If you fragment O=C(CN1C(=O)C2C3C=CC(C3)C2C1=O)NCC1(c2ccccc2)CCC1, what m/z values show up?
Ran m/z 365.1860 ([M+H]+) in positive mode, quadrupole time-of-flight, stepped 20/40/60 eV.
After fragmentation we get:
ProductMz: 67.054 91.055 110.024 117.070 138.019 145.102 155.046 162.128 176.071 204.066 299.140 365.187
Abund: 38 999 243 29 28 194 67 23 50 21 745 370
annotation: [C5H7+] [C7H7+] [C5H4NO2+] [C9H9+] [C6H4NO3+] [C11H13+] [C6H7N2O3+] [C11H16N+] [C10H10NO2+] [C11H10NO3+] [C17H19N2O3+] [C22H25N2O3+]
CCS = 186.2
